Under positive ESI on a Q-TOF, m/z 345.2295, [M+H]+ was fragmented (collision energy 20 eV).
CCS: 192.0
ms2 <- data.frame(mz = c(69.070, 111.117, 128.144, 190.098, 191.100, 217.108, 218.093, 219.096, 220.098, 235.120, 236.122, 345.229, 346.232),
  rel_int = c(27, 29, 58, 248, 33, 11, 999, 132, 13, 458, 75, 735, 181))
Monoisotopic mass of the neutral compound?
344.2212
Candidate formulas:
C10H30FN8O2P (+2.6 ppm), C19H28N4O2 (+2.9 ppm), C18H32O6 (+6.8 ppm), C17H27F3N4 (+10.0 ppm); 22 CHNOPSFCl formulas within 10 ppm
Molecular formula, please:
C19H28N4O2
How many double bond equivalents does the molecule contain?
8
Structure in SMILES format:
Cc1nc(C#N)c(N2CCC(C(=O)NC3CCCC(C)CC3)CC2)o1
Compound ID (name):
1-(4-cyano-2-methyl-1,3-oxazol-5-yl)-N-(4-methylcycloheptyl)piperidine-4-carboxamide
